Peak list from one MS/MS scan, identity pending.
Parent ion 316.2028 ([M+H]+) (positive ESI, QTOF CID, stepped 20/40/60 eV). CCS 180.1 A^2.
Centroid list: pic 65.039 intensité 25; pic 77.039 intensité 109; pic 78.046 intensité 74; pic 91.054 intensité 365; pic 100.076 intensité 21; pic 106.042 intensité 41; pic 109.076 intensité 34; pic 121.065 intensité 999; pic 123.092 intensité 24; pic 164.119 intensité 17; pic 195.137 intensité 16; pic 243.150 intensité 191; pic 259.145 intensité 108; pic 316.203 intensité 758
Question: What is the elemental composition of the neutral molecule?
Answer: C18H25N3O2
Question: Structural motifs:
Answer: methoxy; tertiary amine; benzene ring; morpholine; pyrazole
Question: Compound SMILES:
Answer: Cc1nn(Cc2cccc(OC)c2)c(C)c1C1COCCN1C
